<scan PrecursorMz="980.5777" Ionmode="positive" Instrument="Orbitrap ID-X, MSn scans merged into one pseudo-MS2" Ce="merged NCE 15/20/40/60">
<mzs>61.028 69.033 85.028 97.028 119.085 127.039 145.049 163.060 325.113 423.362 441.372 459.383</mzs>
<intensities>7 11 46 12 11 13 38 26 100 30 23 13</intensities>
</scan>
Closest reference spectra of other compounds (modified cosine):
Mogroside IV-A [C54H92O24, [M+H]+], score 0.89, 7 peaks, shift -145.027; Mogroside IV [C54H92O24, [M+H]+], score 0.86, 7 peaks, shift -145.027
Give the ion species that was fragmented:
[M+NH4]+
Neutral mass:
962.5450
Predicted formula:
C48H82O19
Give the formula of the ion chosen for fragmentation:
C48H86NO19+
Compound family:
Steroids and steroid derivatives
Compound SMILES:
CC(CCC(OC1OC(COC2OC(CO)C(O)C(O)C2O)C(O)C(O)C1OC1OC(CO)C(O)C(O)C1O)C(C)(C)O)C1CCC2(C)C3CC=C4C(CCC(O)C4(C)C)C3(C)C(O)CC12C
Compound:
Mogroside III A1
